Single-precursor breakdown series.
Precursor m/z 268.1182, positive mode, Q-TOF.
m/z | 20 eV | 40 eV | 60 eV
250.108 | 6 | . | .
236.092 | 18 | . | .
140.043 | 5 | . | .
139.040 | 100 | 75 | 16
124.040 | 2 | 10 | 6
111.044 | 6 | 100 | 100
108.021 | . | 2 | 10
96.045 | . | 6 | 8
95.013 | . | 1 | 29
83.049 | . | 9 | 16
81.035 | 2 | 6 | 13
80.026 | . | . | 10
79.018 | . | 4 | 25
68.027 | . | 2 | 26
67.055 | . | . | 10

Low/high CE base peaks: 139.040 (C7H7O3+) / 111.044 (C6H7O2+).
Q: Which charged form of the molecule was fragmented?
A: [M+H]+
Q: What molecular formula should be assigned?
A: C13H17NO5
Q: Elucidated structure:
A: COCc1ccc(C(=O)NC2CCC(C(=O)O)C2)o1
